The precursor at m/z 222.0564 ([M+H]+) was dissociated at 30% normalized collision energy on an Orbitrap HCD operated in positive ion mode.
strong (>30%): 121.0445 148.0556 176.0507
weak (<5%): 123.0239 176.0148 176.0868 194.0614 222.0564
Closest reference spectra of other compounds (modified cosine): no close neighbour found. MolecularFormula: C11H8FNO3. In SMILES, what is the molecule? O=C(O)Cc1coc(-c2ccc(F)cc2)n1.
